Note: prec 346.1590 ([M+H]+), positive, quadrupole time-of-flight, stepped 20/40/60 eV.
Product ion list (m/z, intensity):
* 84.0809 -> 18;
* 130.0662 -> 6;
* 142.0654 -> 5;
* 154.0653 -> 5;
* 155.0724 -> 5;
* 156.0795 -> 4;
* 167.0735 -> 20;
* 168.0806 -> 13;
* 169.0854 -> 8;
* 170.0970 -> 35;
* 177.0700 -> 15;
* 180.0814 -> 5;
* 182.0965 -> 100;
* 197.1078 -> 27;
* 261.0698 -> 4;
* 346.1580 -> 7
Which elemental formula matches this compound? C18H23N3O2S
2D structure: O=S(=O)(N1CC=C(c2c[nH]c3ccccc23)CC1)N1CCCCC1
